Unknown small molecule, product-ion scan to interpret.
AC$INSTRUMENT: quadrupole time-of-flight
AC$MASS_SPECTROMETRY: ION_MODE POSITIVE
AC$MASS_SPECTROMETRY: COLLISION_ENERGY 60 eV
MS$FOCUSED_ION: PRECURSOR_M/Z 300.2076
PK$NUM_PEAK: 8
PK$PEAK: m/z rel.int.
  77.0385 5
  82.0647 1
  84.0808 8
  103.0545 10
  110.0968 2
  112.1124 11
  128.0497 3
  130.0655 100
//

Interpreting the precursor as [M+H]+ gives M = 300.2076 - 1.0073, i.e. 299.2003 Da.
Of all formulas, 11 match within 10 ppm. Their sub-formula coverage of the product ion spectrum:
C18H25N3O +1.9 ppm, 99%
C15H26FN3O2 -1.9 ppm, 18%
C11H22FN9 +7.0 ppm, 26%
Fragment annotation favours C18H25N3O, with a +1.9 ppm error and RDBE of 8.
Fragment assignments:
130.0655 C9H8N+, loss of C9H18N2O; indolylmethyl (quinolinium)
112.1124 C7H14N+, loss of C11H12N2O
84.0808 C5H10N+, loss of C13H16N2O; tetrahydropyridinium (piperidine type)
77.0385 C6H5+, loss of C12H21N3O; phenyl
Suggested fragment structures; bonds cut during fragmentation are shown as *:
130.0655 *Cc1c[nH]c2ccccc12
112.1124 *C1CCN(CC)CC1
Hence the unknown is CCN1CCC(NC(=O)CCc2c[nH]c3ccccc23)CC1, corresponding to C18H25N3O.
